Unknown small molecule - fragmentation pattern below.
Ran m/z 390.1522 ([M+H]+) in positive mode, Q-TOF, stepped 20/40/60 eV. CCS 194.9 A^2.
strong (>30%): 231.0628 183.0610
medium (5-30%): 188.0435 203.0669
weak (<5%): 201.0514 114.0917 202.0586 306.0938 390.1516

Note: [M+H]+ assumed; M = 390.1522 - 1.0073 = 389.1449 Da.
Formula: C21H21F2NO4, +2.7 ppm, RDBE 11 (one of 109 candidates at 10 ppm).
Consistent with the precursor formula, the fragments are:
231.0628 C14H9F2O+, loss of C7H13NO3
203.0669 C13H9F2+, loss of C8H13NO4
201.0514 C13H7F2+, loss of C8H15NO4
188.0435 C12H6F2+, loss of C9H16NO4
183.0610 C13H8F+, loss of C8H14FNO4
114.0917 C6H12NO+, loss of C15H10F2O3
Annotation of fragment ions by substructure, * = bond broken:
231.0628 *C(=O)c1ccc(-c2ccc(F)cc2C)c(F)c1
203.0669 *c1ccc(-c2ccc(F)cc2C)c(F)c1
201.0514 *c1ccc(-c2ccc(F)cc2C)c(F)c1
188.0435 *c1ccc(-c2ccc(F)cc2*)c(F)c1
Here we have 2-(1-{2,4'-difluoro-2'-methyl-[1,1'-biphenyl]-4-yl}-N-(oxan-4-yl)formamido)acetic acid, C21H21F2NO4, whose SMILES is Cc1cc(F)ccc1-c1ccc(C(=O)N(CC(=O)O)C2CCOCC2)cc1F.
